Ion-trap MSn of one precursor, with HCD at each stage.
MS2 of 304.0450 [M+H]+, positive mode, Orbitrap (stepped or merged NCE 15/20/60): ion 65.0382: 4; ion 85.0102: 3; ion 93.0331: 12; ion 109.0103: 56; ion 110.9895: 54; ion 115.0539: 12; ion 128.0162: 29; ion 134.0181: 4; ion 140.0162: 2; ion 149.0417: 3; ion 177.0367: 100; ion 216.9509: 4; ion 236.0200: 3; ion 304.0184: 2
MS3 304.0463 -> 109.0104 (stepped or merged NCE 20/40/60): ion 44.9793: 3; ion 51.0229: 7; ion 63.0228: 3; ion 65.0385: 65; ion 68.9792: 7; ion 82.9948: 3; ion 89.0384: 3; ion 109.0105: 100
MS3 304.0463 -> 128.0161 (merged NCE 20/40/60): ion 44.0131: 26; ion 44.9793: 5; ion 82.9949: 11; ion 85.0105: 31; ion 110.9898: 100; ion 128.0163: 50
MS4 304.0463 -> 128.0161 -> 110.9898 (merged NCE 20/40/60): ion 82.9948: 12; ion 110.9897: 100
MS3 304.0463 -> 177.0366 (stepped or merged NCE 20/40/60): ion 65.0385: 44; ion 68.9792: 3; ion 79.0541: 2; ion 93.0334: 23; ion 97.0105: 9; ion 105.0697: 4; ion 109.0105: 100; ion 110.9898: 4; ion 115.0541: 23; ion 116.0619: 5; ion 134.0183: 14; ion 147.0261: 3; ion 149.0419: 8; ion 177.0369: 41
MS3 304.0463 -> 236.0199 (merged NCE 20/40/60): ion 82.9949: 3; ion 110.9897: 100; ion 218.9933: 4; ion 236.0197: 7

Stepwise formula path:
C15H14NO2S2+ -(C9H9NO2S)-> C6H5S+
C15H14NO2S2+ -(C10H8OS)-> C5H6NOS+ -(H3N)-> C5H3OS+
C15H14NO2S2+ -(C5H5NOS)-> C10H9OS+
C15H14NO2S2+ -(C4H4O)-> C11H10NOS2+
So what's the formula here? C15H13NO2S2. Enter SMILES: O=C(NCC(c1ccsc1)c1ccco1)c1cccs1.
